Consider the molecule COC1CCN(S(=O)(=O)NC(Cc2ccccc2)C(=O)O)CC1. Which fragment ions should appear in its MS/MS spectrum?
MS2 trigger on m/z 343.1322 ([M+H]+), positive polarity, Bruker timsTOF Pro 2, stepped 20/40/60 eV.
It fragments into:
120.081 (100, C8H10N+), 178.054 (76, C6H12NO3S+), 265.101 (25, C13H17N2O2S+), 103.054 (18, C8H7+), 82.065 (15, C5H8N+), 311.107 (15, C14H19N2O4S+), 84.081 (9, C5H10N+), 297.127 (9, C14H21N2O3S+)
Ion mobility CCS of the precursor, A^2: 173.2
